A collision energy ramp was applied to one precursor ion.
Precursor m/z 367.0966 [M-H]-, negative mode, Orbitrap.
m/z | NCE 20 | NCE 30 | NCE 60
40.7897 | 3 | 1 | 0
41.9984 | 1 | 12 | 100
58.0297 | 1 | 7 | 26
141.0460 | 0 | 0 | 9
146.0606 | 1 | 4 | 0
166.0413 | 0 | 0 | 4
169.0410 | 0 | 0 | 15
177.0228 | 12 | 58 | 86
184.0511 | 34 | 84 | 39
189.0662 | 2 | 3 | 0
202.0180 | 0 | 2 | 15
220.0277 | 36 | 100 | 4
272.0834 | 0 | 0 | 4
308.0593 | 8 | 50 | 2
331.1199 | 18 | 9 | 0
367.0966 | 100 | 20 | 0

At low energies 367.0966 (C19H16ClN4O2-) dominates the spectrum; 41.9984 (CNO-) does so at high energies.
State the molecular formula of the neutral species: C19H17ClN4O2. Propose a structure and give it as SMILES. c1n[nH]c(-c2ccccc2Cl)c1C(=O)NC(CC(N)=O)c1ccccc1.
